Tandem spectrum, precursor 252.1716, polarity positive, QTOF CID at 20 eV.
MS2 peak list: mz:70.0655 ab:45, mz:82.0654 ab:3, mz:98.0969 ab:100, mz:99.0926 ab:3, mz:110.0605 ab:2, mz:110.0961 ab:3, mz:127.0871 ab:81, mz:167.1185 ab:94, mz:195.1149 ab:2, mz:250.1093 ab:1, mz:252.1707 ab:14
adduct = [M+H]+
formula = C13H21N3O2
smiles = O=C(CN(CC(=O)NC1CC1)C1CC1)NC1CC1
name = N-cyclopropyl-2-{cyclopropyl[(cyclopropylcarbamoyl)methyl]amino}acetamide
